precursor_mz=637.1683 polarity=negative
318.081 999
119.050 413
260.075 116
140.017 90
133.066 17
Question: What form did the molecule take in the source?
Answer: [2M-H]-
Question: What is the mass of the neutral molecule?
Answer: 319.0878
Question: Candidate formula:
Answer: C16H17NO4S
Question: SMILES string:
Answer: C(Oc1ccc(C(C)NC(=O)Cc2ccsc2)cc1)C(=O)O
Question: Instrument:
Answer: Bruker timsTOF Pro 2
Question: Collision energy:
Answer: 20/40/60 eV combined
Question: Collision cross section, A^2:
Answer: 254.7
